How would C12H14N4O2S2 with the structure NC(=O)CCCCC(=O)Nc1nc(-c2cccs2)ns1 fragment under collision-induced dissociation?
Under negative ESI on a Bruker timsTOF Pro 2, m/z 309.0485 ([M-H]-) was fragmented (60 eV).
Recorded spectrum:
81.035 54 C5H5O-
82.017 7
83.051 57 C5H7O-
105.045 18
106.031 3 C6H4NO-
107.061 24
108.047 13 C6H6NO-
126.056 100 C6H8NO2-
150.012 16 C6H4N3S-
150.070 12
151.049 5
168.078 24
181.983 20 C6H4N3S2-
